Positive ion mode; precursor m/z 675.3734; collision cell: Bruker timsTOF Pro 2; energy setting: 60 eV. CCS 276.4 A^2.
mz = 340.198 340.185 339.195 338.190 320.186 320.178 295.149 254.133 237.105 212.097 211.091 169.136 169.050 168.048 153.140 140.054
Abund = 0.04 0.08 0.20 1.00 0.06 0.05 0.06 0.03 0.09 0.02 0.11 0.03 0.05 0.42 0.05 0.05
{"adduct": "[2M+H]+", "formula": "C17H27N3O2S", "groups": "amide; alcohol; tertiary amine; piperazine; thiazole", "smiles": "C1CN(C(=O)c2cnc(C(C)(C)C)s2)CCN1C1CCCC1O"}
